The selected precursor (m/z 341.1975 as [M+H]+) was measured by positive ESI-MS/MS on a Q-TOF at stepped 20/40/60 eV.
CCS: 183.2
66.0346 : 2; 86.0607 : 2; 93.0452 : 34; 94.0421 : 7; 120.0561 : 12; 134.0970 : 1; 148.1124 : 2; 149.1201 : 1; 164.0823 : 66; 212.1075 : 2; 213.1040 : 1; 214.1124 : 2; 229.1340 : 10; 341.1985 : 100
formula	C19H24N4O2
fragments	164.0823 C8H10N3O+, 120.0561 C6H6N3+, 94.0421 C4H4N3+
smiles	c1ccc(C(C)C)cc1N(C)C(=O)c1ccnc(N2CCOCC2)n1
name	N-methyl-2-(morpholin-4-yl)-N-[3-(propan-2-yl)phenyl]pyrimidine-4-carboxamide
